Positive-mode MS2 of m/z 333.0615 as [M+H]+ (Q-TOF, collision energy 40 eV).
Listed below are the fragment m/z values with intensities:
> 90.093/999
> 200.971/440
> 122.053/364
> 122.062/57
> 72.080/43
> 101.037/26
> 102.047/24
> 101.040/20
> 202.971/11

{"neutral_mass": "332.0536", "precursor_ion": "C13H19BrFN2O2+", "formula": "C13H18BrFN2O2", "rdbe": "5", "groups": "alcohol, urea, benzene ring, aryl fluoride, aryl bromide", "smiles": "c1(CCNC(=O)NC(CC)CO)ccc(F)c(Br)c1"}
